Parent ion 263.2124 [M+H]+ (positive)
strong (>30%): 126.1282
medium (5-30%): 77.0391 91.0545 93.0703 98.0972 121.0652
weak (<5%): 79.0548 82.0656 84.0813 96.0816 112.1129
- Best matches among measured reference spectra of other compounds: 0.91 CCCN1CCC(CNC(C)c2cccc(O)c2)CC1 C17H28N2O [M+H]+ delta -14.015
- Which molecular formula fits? C16H26N2O
- Assign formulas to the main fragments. 126.1282 C8H16N+; 121.0652 C8H9O+; 93.0703 C7H9+
- Substance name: [4-({[(1,4-dimethylpiperidin-4-yl)methyl]amino}methyl)phenyl]methanol
- 2D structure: CN1CCC(C)(CNCc2ccc(CO)cc2)CC1
- Instrument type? Bruker timsTOF Pro 2
- Collision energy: 40 eV
- Collision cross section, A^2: 161.1
